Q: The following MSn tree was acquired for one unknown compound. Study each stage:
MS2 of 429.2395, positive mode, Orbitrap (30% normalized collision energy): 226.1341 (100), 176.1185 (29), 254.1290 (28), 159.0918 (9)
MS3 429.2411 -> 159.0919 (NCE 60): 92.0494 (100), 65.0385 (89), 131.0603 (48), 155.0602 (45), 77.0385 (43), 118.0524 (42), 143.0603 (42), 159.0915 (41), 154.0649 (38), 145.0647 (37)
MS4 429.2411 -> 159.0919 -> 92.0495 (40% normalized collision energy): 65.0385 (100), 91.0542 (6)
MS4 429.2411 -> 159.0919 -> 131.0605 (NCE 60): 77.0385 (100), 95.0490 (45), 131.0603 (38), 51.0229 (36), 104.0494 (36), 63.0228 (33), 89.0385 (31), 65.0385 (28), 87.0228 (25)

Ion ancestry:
C25H29N6O+ -(C15H18N4O)-> C10H11N2+ -(C4H5N)-> C6H6N+
C25H29N6O+ -(C15H18N4O)-> C10H11N2+ -(C2H4)-> C8H7N2+
Q: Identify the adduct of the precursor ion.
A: [M+H]+
Q: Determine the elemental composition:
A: C25H28N6O
Q: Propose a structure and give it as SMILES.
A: Cc1cc(C)nc(NC(Cc2ccccc2)C(=O)NCCc2nc3ccccc3n2C)n1
